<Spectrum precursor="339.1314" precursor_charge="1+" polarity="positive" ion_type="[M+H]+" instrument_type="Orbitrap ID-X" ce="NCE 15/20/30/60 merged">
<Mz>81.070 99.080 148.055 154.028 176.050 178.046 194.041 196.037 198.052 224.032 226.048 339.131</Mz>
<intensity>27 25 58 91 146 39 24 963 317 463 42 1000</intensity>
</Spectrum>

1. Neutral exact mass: 338.1242
2. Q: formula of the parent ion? C17H18F3N2O2+
3. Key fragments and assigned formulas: 226.048 C11H7F3NO+; 224.032 C11H5F3NO+; 198.052 C10H7F3N+; 196.037 C10H5F3N+; 178.046 C10H6F2N+; 154.028 C10H4NO+
4. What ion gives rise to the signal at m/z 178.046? C10H6F2N+
5. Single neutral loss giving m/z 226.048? C6H11NO
6. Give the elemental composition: C17H17F3N2O2
7. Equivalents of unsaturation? 9
8. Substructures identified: amide; benzene ring; pyridine; trifluoromethyl
9. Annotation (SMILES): O=C(NCC1CCCOC1)c1cnc2ccccc2c1C(F)(F)F
